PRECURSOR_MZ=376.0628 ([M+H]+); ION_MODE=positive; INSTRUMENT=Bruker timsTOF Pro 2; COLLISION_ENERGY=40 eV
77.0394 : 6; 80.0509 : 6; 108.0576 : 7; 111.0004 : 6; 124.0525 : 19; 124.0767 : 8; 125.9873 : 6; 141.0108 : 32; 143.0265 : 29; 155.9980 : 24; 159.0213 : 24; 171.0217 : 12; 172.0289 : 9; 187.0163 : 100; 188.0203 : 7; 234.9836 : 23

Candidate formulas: C16H13F4NO3S (+0.8 ppm), C15H18ClNO6S (+3.2 ppm), C17H15ClN3O3P (+4.2 ppm), C14H15FNO8P (+9.6 ppm); 158 CHNOPSFCl formulas within 10 ppm. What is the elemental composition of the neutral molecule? C15H18ClNO6S. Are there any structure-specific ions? 77.0394 = phenyl. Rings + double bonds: 7. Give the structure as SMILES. COc1cc(OC)c(S(=O)(=O)N2C3CCC2C(C(=O)O)C3)cc1Cl.
